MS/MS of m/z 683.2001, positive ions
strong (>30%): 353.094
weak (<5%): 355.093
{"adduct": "[2M+Na]+", "formula": "C14H19FN2O4S", "instrument": "Bruker timsTOF Pro 2", "collision_energy": "20 eV", "ccs": "257.2"}
